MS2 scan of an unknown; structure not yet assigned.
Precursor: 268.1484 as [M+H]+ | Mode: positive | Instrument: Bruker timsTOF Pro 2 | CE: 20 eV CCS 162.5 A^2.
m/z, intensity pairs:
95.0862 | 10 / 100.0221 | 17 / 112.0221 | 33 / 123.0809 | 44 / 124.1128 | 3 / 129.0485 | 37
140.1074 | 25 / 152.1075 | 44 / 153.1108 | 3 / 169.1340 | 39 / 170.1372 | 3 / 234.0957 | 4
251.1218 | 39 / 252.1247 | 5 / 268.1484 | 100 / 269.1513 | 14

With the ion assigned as [M+H]+, the free molecule has mass 268.1484 - 1.0073 = 267.1411.
Even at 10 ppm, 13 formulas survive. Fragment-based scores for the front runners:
C10H22FN3O2S -2.1 ppm, 43%
C13H21N3OS +2.2 ppm, 92%
C15H22ClNO +8.0 ppm, 52%
C14H22NO2P +8.6 ppm, 39%
C15H19F2NO -8.8 ppm, 39%
Alternative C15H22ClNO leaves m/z 169.1340 unexplained; C13H21N3OS annotates it as C9H17N2O+.
Fragments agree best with C13H21N3OS, which has 5 rings plus double bonds and a +2.2 ppm error.
The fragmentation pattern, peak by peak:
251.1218 C13H19N2OS+, loss of ammonia (H3N)
169.1340 C9H17N2O+, loss of C4H5NS
152.1075 C9H14NO+, loss of C4H8N2S
129.0485 C5H9N2S+, loss of C8H13NO
123.0809 C8H11O+, loss of C5H11N3S
These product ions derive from Cc1csc(CNC2CCCCCC2C(N)=O)n1, molecular formula C13H21N3OS.
